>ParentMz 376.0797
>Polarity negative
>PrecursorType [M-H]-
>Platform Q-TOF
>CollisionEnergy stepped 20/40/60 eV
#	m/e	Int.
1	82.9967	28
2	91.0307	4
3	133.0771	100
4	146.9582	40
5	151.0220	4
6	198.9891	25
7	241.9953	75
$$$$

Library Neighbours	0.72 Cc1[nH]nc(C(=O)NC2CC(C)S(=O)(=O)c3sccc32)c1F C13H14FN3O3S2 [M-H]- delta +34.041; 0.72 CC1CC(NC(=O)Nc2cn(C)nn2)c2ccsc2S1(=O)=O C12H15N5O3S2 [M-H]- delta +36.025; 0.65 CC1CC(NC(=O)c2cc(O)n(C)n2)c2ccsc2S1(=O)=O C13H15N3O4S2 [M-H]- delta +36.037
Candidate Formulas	C17H19N3O3S2 (+0.5 ppm), C17H17ClFN5S (-2.0 ppm), C12H20ClF3N3O3P (-3.5 ppm); 133 CHNOPSFCl formulas within 10 ppm
Formula	C17H19N3O3S2
Fragments	241.9953 C9H8NO3S2-, 198.9891 C8H7O2S2-, 146.9582 C4H3O2S2-, 133.0771 C8H9N2-, 91.0307 C5H3N2-, 82.9967 C4H3S-
Smiles	CC1CC(NC(=O)Nc2cccc(C3CC3)n2)c2ccsc2S1(=O)=O
